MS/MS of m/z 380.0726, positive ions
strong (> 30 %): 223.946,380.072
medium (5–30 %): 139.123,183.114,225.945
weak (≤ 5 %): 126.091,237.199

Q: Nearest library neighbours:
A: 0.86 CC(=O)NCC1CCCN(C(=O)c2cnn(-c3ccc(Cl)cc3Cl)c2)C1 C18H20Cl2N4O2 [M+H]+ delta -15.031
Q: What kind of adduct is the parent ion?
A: [M+H]+
Q: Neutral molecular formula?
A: C15H18BrN5O2
Q: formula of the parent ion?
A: C15H19BrN5O2+
Q: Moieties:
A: amide, piperidine, pyrazole, pyrimidine, aryl bromide
Q: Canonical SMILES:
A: c1(C(=O)N2CCC(CC(=O)NC)CC2)cnn2cc(Br)cnc12
Q: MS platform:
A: Bruker timsTOF Pro 2
Q: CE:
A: 20 eV
Q: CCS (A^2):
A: 180.5
